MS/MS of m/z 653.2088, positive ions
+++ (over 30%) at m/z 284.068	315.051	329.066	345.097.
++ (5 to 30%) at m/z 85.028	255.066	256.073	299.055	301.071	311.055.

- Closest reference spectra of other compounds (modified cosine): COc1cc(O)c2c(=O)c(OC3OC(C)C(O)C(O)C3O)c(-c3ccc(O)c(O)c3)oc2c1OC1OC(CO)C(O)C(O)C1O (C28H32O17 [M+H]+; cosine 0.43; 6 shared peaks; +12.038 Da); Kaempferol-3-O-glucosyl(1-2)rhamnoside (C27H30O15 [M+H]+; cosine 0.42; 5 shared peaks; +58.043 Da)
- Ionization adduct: [M+H]+
- Write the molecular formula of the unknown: C30H36O16
- Canonical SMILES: COc1cc(-c2cc(=O)c3c(O)cc(OC4OC(COC5OC(C)C(O)C(O)C5O)C(O)C(O)C4O)cc3o2)cc(OC)c1OC
- Which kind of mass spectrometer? Orbitrap ID-X
- Which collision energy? NCE 60
